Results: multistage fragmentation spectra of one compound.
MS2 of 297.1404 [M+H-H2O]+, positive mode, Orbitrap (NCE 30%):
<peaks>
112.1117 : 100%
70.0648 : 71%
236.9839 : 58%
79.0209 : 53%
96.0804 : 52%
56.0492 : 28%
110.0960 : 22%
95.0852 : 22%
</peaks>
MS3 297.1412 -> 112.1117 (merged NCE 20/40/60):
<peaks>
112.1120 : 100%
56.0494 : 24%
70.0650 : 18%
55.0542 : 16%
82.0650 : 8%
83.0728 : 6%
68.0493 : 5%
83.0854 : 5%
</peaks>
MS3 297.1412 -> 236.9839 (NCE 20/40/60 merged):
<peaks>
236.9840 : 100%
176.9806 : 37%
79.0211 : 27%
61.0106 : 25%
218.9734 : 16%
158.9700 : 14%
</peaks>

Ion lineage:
C15H19F2N2O2+ -(C8H5F2NO2)-> C7H14N+
1. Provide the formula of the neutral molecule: C15H20F2N2O3
2. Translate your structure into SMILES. CCC1(O)CCN(C(=O)Nc2cc(F)c(F)cc2OC)CC1
